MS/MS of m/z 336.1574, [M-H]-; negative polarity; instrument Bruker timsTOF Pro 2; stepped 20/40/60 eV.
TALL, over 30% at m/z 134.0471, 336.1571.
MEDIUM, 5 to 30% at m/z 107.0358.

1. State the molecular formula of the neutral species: C17H19N7O
2. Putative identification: 2-(6-amino-9H-purin-9-yl)-N-(5,6,7,8-tetrahydroquinolin-3-yl)propanamide
3. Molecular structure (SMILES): CC(C(=O)Nc1cnc2c(c1)CCCC2)n1cnc2c(N)ncnc21
